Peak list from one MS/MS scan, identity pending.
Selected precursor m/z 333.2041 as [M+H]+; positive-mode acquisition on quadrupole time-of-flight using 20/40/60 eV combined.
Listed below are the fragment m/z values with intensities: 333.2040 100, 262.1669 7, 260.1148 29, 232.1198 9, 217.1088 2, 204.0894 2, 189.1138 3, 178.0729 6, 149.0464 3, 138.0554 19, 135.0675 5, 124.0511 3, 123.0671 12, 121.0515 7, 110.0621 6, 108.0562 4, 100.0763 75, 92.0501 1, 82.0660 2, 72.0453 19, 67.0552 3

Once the [M+H]+ adduct is accounted for, M = 333.2041 - 1.0073 = 332.1968 Da.
Candidates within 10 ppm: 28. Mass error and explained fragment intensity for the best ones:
C16H24N6O2 +2.3 ppm, 100%
C14H29N4O3P -2.7 ppm, 91%
C16H32N2OS2 +3.7 ppm, 91%
C15H28N2O6 +6.3 ppm, 88%
Fragment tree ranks C16H24N6O2 first (+2.3 ppm, RDBE 8).
How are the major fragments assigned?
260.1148 C12H14N5O2+, loss of diethylamine (C4H11N)
232.1198 C11H14N5O+, loss of C5H11NO
123.0671 C5H7N4+, loss of C11H18N2O2
100.0763 C5H10NO+, loss of C11H15N5O
72.0453 C3H6NO+, loss of C13H19N5O
Observed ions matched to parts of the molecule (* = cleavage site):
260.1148 *C(=O)N1CCC(c2nc(-c3nccn3C)no2)CC1
232.1198 *N1CCC(c2nc(-c3nccn3C)no2)CC1
100.0763 *C(=O)N(CC)CC
The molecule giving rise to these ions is CCN(CC)C(=O)N1CCC(c2nc(-c3nccn3C)no2)CC1 (C16H24N6O2).
